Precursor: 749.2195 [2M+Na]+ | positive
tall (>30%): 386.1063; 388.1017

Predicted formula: C18H19ClFN3O2. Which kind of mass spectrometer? Bruker timsTOF Pro 2. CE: 20 eV. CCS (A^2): 261.8.
